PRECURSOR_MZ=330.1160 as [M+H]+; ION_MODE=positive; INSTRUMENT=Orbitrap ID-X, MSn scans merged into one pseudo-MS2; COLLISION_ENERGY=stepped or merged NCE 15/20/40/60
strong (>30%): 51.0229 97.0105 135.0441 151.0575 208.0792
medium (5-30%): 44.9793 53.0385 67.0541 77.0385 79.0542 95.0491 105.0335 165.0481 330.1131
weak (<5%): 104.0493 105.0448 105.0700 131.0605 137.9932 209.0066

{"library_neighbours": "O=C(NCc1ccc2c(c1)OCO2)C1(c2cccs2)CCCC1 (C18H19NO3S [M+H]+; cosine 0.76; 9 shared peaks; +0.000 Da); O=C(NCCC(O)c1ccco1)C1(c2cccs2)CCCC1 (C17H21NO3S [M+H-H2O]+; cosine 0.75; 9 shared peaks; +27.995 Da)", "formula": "C18H19NO3S", "smiles": "c1(C(=O)OC)ccc(C(=O)N(CCc2cccs2)C2CC2)cc1"}
